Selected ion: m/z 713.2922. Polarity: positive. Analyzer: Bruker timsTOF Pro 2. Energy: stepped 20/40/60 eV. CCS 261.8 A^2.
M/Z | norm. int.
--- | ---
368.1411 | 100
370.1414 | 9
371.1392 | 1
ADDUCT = [2M+Na]+
NEUTRAL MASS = 345.1511
FORMULA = C18H23N3O2S
